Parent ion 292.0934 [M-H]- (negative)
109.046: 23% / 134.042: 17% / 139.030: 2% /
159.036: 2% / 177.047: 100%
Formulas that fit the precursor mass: C14H16FN3OS (+3.0 ppm), C12H18F2NO3P (+4.9 ppm), C11H14F3N3O3 (+6.7 ppm), C7H13F2N9S (+8.2 ppm), C7H17F2N3O7 (-9.5 ppm); 35 CHNOPSFCl formulas within 10 ppm
Formula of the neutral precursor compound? C14H16FN3OS
Q: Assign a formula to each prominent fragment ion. 134.042 C8H5FN-, 109.046 C7H6F-
Structural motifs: amide, benzene ring, aryl fluoride
Which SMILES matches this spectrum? Cc1cc(C(=O)Nc2nc(C(C)(C)C)ns2)ccc1F
Which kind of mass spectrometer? Bruker timsTOF Pro 2
Energy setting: 60 eV
Collision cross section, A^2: 174.1
